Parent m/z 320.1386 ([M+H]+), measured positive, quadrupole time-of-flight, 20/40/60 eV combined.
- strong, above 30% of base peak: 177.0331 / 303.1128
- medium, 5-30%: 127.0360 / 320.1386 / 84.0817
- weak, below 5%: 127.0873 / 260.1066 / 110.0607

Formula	C14H17F4N3O
Smiles	NC(=O)N1CCC(NCc2ccc(F)c(C(F)(F)F)c2)CC1
